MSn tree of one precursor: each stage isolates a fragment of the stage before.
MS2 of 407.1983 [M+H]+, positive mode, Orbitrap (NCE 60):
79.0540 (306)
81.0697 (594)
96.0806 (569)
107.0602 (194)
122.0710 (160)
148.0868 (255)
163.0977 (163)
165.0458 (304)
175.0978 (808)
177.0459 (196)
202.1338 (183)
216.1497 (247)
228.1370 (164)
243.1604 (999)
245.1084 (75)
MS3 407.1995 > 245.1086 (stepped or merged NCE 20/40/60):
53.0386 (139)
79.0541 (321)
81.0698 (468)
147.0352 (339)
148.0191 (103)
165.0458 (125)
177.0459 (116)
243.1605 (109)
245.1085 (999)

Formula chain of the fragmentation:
C22H24FN6O+ -(C8H10N4)-> C14H14FN2O+
Q: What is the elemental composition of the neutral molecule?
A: C22H23FN6O
Q: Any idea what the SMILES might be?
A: C(C1CCN(c2cc(C)nc3cc(C)nn23)CC1)n1cnc2cc(F)ccc2c1=O
